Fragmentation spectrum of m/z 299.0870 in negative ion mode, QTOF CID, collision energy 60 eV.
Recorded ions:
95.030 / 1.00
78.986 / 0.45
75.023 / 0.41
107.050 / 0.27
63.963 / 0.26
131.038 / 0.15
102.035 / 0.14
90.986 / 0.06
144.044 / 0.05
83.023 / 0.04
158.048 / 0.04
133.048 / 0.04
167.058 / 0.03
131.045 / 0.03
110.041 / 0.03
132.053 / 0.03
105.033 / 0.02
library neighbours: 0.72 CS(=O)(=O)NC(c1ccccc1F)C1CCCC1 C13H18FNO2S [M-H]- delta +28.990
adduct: [M-H]-
formula: C13H17FN2O3S
smiles: O=C(CN1CCS(=O)(=O)CC1)NCc1ccccc1F
